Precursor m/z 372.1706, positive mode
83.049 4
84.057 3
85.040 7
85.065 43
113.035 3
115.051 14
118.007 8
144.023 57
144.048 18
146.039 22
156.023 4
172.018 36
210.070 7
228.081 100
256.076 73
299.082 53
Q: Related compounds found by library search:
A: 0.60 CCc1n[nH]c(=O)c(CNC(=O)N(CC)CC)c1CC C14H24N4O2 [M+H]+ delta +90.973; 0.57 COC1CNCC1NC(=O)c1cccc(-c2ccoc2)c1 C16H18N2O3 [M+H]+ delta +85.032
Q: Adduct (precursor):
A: [M+H]+
Q: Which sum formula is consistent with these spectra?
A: C15H25N5O4S
Q: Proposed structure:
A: CC(Sc1n[nH]c(=O)n1CC1CCCO1)C(=O)NC(=O)NC(C)(C)C
Q: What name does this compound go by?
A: 3-tert-butyl-1-[2-({5-oxo-4-[(oxolan-2-yl)methyl]-4,5-dihydro-1H-1,2,4-triazol-3-yl}sulfanyl)propanoyl]urea
Q: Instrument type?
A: Bruker timsTOF Pro 2
Q: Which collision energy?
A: 40 eV
Q: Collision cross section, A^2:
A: 180.3
